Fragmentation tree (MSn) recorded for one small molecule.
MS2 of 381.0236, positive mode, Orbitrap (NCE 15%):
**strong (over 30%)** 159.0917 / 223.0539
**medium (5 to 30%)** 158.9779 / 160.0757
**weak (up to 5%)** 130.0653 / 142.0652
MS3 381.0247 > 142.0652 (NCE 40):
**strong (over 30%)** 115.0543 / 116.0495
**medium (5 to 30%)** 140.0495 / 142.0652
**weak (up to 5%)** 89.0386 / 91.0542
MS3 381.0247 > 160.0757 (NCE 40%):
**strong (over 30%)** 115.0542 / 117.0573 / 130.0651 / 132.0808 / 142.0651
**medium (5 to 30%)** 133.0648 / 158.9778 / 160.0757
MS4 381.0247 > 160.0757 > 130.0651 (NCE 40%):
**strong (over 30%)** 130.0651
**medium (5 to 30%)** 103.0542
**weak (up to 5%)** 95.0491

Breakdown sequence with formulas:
C15H14ClN4O2S2+ -(C5H6ClN3O2S2)-> C10H8N+
{"adduct": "[M+H]+", "formula": "C15H13ClN4O2S2", "smiles": "NCCc1cn(S(=O)(=O)c2c(Cl)nc3sccn23)c2ccccc12"}
